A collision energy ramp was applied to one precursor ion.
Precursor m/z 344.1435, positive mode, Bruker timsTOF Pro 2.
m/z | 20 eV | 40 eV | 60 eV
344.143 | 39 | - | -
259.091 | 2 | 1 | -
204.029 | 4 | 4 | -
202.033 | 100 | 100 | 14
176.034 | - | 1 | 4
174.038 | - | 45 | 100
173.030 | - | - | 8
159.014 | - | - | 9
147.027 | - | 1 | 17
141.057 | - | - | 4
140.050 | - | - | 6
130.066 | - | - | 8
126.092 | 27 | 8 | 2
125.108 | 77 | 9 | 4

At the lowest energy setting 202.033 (C11H8NOS+) is the base peak; at the highest, 174.038 (C10H8NS+) is.
- Adduct: [M+H]+
- Predicted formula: C18H21N3O2S
- Write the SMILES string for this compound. Cc1csc(-c2ccc(C(=O)NC(C)CN3CCCC3=O)cc2)n1
- Chemical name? 4-(4-methyl-1,3-thiazol-2-yl)-N-[1-(2-oxopyrrolidin-1-yl)propan-2-yl]benzamide
